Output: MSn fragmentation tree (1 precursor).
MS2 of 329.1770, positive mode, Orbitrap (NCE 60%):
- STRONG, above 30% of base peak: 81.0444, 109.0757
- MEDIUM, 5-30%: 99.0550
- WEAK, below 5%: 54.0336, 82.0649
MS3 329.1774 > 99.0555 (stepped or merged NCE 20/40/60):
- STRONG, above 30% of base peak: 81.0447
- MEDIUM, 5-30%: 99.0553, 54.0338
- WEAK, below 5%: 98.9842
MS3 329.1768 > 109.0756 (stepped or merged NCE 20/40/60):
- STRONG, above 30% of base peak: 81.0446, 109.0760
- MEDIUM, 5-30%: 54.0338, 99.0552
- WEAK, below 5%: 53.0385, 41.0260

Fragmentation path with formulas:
C18H22FN4O+ -(C12H13FN2O)-> C6H9N2+
Question: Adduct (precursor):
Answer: [M+H]+
Question: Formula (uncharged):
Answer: C18H21FN4O
Question: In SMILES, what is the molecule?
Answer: CCn1nccc1CN1CCC(c2noc3cc(F)ccc23)CC1
